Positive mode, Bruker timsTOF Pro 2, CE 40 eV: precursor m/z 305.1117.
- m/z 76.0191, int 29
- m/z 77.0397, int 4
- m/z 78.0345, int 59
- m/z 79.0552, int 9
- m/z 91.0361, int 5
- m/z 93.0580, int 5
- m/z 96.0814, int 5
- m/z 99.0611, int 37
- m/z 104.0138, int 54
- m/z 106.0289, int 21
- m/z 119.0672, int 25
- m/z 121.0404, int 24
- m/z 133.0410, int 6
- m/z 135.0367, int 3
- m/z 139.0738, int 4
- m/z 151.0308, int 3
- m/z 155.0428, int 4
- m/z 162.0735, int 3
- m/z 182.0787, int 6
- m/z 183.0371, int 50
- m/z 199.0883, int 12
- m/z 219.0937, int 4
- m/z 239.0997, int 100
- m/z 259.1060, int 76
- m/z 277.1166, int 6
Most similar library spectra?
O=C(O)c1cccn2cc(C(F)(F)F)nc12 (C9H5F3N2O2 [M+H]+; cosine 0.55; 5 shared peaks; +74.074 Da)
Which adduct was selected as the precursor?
[M+H]+
What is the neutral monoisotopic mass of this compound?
304.1035
What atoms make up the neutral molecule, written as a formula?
C13H15F3N2O3
Fragmentation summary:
259.1060 C12H14F3N2O+, 119.0672 C6H9F2+, 99.0611 C6H8F+
Losses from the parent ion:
CH2O2 (formic acid (or H2O + CO)) to 259.1060
Substructures:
carboxylic acid; amide; pyridine; trifluoromethyl
Top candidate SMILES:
CCC(C)C(NC(=O)c1ccnc(C(=O)O)c1)C(F)(F)F
